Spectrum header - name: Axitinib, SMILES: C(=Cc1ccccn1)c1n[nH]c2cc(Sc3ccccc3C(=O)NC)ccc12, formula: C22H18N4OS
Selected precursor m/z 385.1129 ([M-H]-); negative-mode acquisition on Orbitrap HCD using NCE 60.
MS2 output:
109.011 (9), 146.019 (2), 192.081 (3), 205.076 (5), 222.037 (38), 223.045 (6), 224.053 (4), 234.090 (100), 247.098 (13), 249.113 (18), 250.043 (24), 251.051 (17), 252.059 (14), 326.074 (20)
